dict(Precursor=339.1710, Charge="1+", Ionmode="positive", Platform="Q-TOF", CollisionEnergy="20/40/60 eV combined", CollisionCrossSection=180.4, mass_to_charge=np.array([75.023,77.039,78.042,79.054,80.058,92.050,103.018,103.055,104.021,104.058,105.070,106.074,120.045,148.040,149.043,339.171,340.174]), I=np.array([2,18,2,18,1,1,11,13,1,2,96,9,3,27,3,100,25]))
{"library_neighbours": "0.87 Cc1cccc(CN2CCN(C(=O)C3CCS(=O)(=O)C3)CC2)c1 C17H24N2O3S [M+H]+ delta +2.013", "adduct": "[M+H]+", "formula": "C20H22N2O3", "fragments": "148.040 C8H6NO2+; 105.070 C8H9+; 77.039 C6H5+", "groups": "amide, benzene ring", "smiles": "NC(=O)c1ccc(C(=O)N(CCc2ccccc2)C2CCOC2)cc1"}
